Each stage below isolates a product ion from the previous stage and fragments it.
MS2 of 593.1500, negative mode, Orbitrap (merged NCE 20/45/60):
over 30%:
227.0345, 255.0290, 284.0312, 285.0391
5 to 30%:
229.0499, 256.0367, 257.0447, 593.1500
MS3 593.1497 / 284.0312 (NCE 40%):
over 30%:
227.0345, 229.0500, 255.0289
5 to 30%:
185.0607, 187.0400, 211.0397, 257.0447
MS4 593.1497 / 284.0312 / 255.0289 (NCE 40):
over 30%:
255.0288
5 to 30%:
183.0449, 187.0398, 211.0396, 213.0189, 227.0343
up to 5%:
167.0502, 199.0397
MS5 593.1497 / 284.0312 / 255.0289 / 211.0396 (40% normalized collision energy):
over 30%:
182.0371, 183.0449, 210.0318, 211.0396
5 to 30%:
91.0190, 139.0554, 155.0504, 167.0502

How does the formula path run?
C27H29O15-, minus C12H21O9 gives C15H8O6-, minus CHO gives C14H7O5-, minus CO2 gives C13H7O3-
1. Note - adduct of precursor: [M-H]-
2. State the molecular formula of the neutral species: C27H30O15
3. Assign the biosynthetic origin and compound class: Shikimates and Phenylpropanoids / Flavonoids
4. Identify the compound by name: 3''-O-L-Rhamnopyranosylastragalin
5. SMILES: CC1OC(OC2C(O)C(CO)OC(Oc3c(-c4ccc(O)cc4)oc4cc(O)cc(O)c4c3=O)C2O)C(O)C(O)C1O
